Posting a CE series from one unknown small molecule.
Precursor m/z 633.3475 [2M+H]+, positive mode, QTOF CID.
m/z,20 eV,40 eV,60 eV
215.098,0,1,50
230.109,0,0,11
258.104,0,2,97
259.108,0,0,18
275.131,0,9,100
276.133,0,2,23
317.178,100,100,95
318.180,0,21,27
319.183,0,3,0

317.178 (C17H22FN4O+) is most intense at low collision energy but is overtaken by 275.131 (C14H16FN4O+) at high collision energy.
{"formula": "C17H21FN4O", "name": "2-{[(3aR,7aS)-2-oxo-1-(propan-2-yl)-octahydro-1H-imidazo[4,5-c]pyridin-5-yl]methyl}-4-fluorobenzonitrile", "smiles": "CC(C)N1C(=O)NC2CN(Cc3cc(F)ccc3C#N)CCC21"}
